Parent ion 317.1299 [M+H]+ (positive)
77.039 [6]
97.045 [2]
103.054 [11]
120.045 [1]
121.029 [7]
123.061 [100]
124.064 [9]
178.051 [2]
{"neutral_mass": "316.1223", "formula": "C17H17FN2O3", "precursor_ion": "C17H18FN2O3+", "diagnostic_ions": "77.039 = phenyl", "smiles": "Cc1ccc(CNC(=O)c2ccc(OCC(N)=O)cc2)cc1F", "instrument": "Bruker timsTOF Pro 2", "collision_energy": "40 eV", "ccs": "181.5"}
